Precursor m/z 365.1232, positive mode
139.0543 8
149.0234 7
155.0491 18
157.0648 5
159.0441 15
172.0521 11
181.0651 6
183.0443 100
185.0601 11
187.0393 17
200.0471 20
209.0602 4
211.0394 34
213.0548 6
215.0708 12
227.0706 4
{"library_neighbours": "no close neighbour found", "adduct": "[M+H]+", "formula": "C18H20O8", "precursor_ion": "C18H21O8+", "smiles": "COC(=O)CC1CC2(C(=O)c3c(O)cccc3C2(O)C(=O)OC)C(C)O1", "instrument": "Orbitrap ID-X", "collision_energy": "60% (normalized)"}
